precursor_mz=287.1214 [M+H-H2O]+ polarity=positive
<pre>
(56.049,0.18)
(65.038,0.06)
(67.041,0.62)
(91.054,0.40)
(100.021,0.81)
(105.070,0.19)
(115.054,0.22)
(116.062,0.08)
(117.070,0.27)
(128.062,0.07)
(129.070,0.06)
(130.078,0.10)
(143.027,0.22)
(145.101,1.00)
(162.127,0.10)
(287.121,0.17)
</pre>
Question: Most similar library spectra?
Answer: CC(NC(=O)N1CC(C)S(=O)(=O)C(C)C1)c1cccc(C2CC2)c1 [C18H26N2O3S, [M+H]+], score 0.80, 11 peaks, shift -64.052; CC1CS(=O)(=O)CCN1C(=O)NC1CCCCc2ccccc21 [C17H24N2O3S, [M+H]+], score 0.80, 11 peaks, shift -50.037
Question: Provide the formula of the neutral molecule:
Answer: C16H20N2O2S
Question: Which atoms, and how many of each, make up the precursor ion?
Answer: C16H19N2OS+
Question: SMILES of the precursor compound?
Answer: CC(O)(CCc1ccccc1)CNC(=O)Nc1cccs1
Question: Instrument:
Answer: Orbitrap ID-X, MSn scans merged into one pseudo-MS2
Question: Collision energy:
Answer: stepped or merged NCE 20/30/40/60
